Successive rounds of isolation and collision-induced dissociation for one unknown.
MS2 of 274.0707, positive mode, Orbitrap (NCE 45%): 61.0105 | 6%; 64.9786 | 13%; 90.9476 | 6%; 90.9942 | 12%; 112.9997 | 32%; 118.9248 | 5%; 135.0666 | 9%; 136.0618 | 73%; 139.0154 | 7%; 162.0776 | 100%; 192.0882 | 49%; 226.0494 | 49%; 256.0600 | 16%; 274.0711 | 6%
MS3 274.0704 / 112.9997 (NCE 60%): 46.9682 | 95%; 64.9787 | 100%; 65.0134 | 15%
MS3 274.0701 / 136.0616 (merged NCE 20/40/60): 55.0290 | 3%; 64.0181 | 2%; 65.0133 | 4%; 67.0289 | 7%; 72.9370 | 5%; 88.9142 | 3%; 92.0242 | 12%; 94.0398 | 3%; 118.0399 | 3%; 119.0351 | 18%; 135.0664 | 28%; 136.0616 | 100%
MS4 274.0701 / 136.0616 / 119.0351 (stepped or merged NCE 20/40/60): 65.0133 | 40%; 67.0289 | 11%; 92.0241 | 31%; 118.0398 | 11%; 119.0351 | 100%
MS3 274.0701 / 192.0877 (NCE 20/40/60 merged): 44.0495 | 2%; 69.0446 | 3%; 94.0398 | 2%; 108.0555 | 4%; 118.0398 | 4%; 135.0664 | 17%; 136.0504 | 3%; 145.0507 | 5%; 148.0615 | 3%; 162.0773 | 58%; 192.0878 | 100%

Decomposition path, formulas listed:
C8H13N5O4P+, minus C7H7N5 gives CH6O4P+
C8H13N5O4P+, minus C3H7O4P gives C5H6N5+, minus H3N gives C5H3N4+
C8H13N5O4P+, minus H3O3P gives C8H10N5O+
Adduct	[M+H]+
Formula	C8H12N5O4P
Name	Adefovir
Smiles	c1nc2c(N)ncnc2n1CCOCP(=O)(O)O
